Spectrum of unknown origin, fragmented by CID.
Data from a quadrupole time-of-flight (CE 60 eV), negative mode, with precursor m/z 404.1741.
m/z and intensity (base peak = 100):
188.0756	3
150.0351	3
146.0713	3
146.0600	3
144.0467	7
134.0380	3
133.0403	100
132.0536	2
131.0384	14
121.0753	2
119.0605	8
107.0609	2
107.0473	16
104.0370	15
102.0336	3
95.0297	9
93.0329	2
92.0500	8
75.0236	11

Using [M+HCOO]-, the arithmetic 404.1741 - 44.9982 gives 359.1759 Da for M.
Of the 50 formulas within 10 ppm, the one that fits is C18H22FN5O2 (+0.4 ppm, RDBE 10).
Annotated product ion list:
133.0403 C7H5N2O-, loss of C12H18FN3O3
119.0605 C7H7N2-, loss of C12H16FN3O4
95.0297 C6H4F-, loss of C13H19N5O4
92.0500 C6H6N-, loss of C13H17FN4O4
75.0236 C6H3-, loss of C13H20FN5O4
Substructure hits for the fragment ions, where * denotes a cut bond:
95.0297 *c1ccccc1F
75.0236 *c1ccccc1*
Best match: (3R,4S)-1-({[(2-fluorophenyl)methyl]carbamoyl}methyl)-4-(1-methyl-1H-pyrazol-4-yl)pyrrolidine-3-carboxamide (C18H22FN5O2), SMILES Cn1cc(C2CN(CC(=O)NCc3ccccc3F)CC2C(N)=O)cn1
